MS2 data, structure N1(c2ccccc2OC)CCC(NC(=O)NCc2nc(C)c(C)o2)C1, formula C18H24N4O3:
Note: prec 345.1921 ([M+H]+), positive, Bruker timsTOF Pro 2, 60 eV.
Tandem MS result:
pico 110.061 intens. 100 C6H8NO+
pico 133.053 intens. 66
pico 160.076 intens. 31 C10H10NO+
pico 120.045 intens. 19 C7H6NO+
pico 161.083 intens. 17 C8H9N4+
pico 176.107 intens. 15 C11H14NO+
pico 105.058 intens. 11 C7H7N+
pico 121.053 intens. 8
Ion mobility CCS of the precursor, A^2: 185.8
